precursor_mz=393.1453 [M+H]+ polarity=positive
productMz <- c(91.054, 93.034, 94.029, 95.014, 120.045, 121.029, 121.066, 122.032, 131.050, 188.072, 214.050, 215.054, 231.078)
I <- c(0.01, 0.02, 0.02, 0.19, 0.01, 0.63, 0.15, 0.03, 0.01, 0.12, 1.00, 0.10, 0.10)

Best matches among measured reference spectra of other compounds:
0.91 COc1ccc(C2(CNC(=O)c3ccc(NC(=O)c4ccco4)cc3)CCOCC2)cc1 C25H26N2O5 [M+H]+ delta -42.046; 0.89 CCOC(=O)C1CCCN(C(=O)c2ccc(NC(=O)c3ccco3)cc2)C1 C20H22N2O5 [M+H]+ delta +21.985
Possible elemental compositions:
C15H20N8O3S (+0.3 ppm), C14H22ClFN6O4 (+1.3 ppm), C22H20N2O5 (+2.0 ppm), C24H22FO2P (+9.9 ppm); 151 CHNOPSFCl formulas within 10 ppm
From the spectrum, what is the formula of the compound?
C22H20N2O5
SMILES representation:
c1cc(NC(=O)c2ccco2)ccc1C(=O)NC(CC(=O)OC)c1ccccc1
Instrument:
Bruker timsTOF Pro 2
CE:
40 eV
CCS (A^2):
200.3
